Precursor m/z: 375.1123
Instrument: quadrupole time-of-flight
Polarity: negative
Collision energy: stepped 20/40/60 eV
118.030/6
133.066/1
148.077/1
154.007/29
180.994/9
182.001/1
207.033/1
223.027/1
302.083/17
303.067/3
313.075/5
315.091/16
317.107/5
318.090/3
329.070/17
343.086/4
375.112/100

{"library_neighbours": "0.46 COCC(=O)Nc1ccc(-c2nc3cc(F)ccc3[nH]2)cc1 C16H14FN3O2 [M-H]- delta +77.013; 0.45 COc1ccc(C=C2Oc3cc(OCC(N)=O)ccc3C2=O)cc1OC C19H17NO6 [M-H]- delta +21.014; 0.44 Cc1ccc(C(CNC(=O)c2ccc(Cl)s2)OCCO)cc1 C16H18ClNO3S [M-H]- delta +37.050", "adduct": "[M-H]-", "formula": "C19H21ClN2O4", "fragments": "343.086 C18H16ClN2O3-; 329.070 C17H14ClN2O3-; 317.107 C17H18ClN2O2-; 315.091 C17H16ClN2O2-; 313.075 C17H14ClN2O2-; 180.994 C8H4ClNO2-; 154.007 C7H5ClNO-", "smiles": "COc1cc(CNC2COc3ccccc3C2)cc(Cl)c1OCC(N)=O", "name": "2-(2-chloro-4-{[(3,4-dihydro-2H-1-benzopyran-3-yl)amino]methyl}-6-methoxyphenoxy)acetamide"}
